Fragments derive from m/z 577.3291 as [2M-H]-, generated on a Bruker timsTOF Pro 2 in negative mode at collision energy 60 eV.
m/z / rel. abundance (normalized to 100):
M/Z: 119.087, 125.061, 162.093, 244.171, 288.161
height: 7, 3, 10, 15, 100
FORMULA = C17H23NO3
GROUPS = carboxylic acid, amide, benzene ring
SMILES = CC(C)c1cccc(C(=O)NC2CCC(C(=O)O)CC2)c1
